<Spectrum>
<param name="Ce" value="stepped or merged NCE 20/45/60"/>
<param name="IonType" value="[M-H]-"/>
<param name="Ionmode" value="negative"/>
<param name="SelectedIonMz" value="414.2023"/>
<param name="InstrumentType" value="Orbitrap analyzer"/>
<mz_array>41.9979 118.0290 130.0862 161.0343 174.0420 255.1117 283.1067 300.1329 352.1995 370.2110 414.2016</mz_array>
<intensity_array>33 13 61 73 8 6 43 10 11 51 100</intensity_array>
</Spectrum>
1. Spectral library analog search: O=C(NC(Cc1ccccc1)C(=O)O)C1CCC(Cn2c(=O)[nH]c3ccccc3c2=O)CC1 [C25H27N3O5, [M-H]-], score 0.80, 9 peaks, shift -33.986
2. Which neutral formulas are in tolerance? C16H30N7O4P (-0.3 ppm), C17H38ClN3O2S2 (+0.4 ppm), C22H29N3O5 (-2.8 ppm); 45 CHNOPSFCl formulas within 5 ppm
3. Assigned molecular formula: C22H29N3O5
4. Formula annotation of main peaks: 370.2110 C21H28N3O3-; 300.1329 C16H18N3O3-; 283.1067 C16H15N2O3-; 161.0343 C8H5N2O2-; 130.0862 C6H12NO2-; 41.9979 CNO-
5. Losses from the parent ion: CO2 (carbon dioxide) to 370.2110
6. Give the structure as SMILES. [nH]1c(=O)n(CC2CCC(C(=O)NC(CC(C)C)C(=O)O)CC2)c(=O)c2ccccc12
